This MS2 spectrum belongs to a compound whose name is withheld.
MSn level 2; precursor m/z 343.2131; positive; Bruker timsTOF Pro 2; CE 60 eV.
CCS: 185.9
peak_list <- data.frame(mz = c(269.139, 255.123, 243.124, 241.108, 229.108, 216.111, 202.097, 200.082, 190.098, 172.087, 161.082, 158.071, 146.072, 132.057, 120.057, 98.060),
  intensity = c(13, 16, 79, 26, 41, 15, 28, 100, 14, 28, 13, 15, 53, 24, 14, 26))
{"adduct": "[M+H]+", "formula": "C19H26N4O2", "groups": "aniline nitrogen; pyridine; piperidine; pyrimidine", "smiles": "CCOCC1CCCN(c2ccc(-c3nc(C)c(C)c(=O)[nH]3)cn2)C1", "name": "2-{6-[3-(ethoxymethyl)piperidin-1-yl]pyridin-3-yl}-5,6-dimethyl-3,4-dihydropyrimidin-4-one"}
